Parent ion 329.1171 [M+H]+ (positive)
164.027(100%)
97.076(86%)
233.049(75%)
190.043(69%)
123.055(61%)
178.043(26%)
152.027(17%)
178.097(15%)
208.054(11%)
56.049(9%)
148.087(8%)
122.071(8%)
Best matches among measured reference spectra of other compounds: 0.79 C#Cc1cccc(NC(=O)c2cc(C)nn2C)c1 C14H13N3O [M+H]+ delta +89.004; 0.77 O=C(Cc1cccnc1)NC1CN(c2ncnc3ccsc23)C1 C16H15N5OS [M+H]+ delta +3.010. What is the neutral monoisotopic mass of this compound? 328.1106. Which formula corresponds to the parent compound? C15H16N6OS. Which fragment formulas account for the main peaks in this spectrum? 233.049 C10H9N4OS+; 164.027 C7H6N3S+; 97.076 C5H9N2+. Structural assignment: Cc1cc(C(=O)NC2CN(c3ncnc4ccsc34)C2)n(C)n1. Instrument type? Orbitrap ID-X. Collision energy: NCE 45.
